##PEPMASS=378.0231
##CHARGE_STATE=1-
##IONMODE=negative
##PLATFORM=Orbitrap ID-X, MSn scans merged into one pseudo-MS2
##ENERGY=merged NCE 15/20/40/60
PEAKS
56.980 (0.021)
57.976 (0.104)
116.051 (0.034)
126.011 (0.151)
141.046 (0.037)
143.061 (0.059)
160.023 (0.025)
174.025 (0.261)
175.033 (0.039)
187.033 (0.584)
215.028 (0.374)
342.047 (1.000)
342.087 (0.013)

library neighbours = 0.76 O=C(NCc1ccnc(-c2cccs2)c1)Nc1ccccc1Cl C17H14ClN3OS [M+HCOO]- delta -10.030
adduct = [M+Cl]-
formula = C17H14ClN3OS
fragments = 342.047 C17H13ClN3OS-; 215.028 C11H7N2OS-; 187.033 C10H7N2S-
neutral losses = ClH (hydrogen chloride) to 342.047
smiles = O=C(CSc1ncc(-c2ccccc2)[nH]1)Nc1cccc(Cl)c1
